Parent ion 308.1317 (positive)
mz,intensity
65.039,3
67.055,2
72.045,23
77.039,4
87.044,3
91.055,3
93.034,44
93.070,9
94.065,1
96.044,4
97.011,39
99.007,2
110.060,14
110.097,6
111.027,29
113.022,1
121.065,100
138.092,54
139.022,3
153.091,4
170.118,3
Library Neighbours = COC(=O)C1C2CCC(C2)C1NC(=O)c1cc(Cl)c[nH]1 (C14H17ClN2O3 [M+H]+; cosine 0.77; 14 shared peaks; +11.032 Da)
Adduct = [M+H]+
Candidate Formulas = C16H21NO3S (+0.7 ppm), C11H22ClN5OS (+3.5 ppm), C12H20F2N3O2P (-5.5 ppm); 32 CHNOPSFCl formulas within 10 ppm
Formula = C16H21NO3S
Precursor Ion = C16H22NO3S+
Groups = ester, amide, methoxy, thiophene
Name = methyl 3-[3-(thiophen-3-yl)propanamido]bicyclo[2.2.1]heptane-2-carboxylate
Smiles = N(C(=O)CCc1ccsc1)C1C2CCC(C2)C1C(=O)OC
Instrument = Bruker timsTOF Pro 2
Collision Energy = 40 eV
Ccs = 172.5
